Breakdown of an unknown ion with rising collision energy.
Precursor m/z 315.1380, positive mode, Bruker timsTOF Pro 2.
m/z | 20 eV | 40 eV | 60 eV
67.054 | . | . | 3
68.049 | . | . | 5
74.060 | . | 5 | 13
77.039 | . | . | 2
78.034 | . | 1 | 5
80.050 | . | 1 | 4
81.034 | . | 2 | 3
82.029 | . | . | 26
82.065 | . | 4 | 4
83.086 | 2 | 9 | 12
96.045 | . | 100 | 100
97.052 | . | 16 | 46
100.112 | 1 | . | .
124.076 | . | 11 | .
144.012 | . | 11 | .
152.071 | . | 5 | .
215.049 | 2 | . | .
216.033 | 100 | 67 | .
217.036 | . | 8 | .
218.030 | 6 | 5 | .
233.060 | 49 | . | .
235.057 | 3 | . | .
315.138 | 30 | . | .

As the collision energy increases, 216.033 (C8H10NO4S+) gives way to 96.045 (C5H6NO+) as the dominant ion.
adduct	[M+H]+
fragments	233.060 C8H13N2O4S+; 216.033 C8H10NO4S+; 144.012 C5H6NO2S+; 124.076 C7H10NO+; 97.052 C5H7NO+; 96.045 C5H6NO+; 83.086 C6H11+; 82.029 C4H4NO+
formula	C14H22N2O4S
smiles	Cc1cc(CS(=O)(=O)C(C)C(=O)NC2CCCCC2)no1
